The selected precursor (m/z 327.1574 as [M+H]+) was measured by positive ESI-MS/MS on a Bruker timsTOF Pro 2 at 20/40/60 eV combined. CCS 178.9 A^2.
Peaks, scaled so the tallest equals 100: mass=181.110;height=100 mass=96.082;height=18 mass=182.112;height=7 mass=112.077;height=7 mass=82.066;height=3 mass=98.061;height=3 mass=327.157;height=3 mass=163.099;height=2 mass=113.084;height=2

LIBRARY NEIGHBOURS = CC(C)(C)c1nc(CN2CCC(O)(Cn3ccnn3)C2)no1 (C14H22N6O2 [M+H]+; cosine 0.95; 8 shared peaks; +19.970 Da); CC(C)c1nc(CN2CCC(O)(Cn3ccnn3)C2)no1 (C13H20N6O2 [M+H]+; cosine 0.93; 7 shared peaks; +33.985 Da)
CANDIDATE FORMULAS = C21H23FS (-1.0 ppm), C16H18N6O2 (+3.1 ppm), C14H28FO3PS (+6.3 ppm), C9H23FN8S2 (+9.2 ppm); 47 CHNOPSFCl formulas within 10 ppm
FORMULA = C16H18N6O2
PRECURSOR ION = C16H19N6O2+
FRAGMENTS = 181.110 C8H13N4O+; 112.077 C6H10NO+; 96.082 C6H10N+; 82.066 C5H8N+
SMILES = OC1(Cn2ccnn2)CCN(Cc2nc(-c3ccccc3)no2)C1
